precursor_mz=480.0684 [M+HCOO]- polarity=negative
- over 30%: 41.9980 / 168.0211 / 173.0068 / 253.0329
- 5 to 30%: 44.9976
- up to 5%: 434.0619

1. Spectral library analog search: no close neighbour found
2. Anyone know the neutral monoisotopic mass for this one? 435.0707
3. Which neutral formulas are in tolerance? C17H18ClN7OS2 (-0.2 ppm), C13H23ClFN3O6S2 (+0.3 ppm), C21H19ClFNO4S (-1.2 ppm), C12H22ClN3O10S (-2.9 ppm); 142 CHNOPSFCl formulas within 5 ppm
4. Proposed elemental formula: C21H19ClFNO4S
5. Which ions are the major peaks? 41.9980 CNO-
6. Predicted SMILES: Cc1cc(S(=O)(=O)C(CNC(=O)Cc2ccc(Cl)cc2)c2ccco2)ccc1F
7. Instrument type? Orbitrap ID-X
8. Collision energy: NCE 20%
